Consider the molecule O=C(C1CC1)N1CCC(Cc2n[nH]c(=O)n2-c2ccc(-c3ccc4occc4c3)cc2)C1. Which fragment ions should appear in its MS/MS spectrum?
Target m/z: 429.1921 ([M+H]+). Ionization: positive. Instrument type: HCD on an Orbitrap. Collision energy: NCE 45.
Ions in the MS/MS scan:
361.1655   947 | 344.1389   95 | 332.1391   59 | 302.0927   26 | 152.0813   34 | 109.0754   33 | 82.0646   20 | 70.0647   22 | 69.0330   999 | 68.0490   41 | 41.0384   30
